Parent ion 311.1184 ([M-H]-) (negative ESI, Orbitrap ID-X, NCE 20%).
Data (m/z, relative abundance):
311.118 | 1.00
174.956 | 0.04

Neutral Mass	312.1256
Candidate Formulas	C13H20N4O3S (+0.2 ppm), C13H17F5N2O (-1.4 ppm), C15H21ClF4 (-3.6 ppm), C8H15F3N8O2 (-4.3 ppm); 18 CHNOPSFCl formulas within 5 ppm
Formula	C13H20N4O3S
Rdbe	6
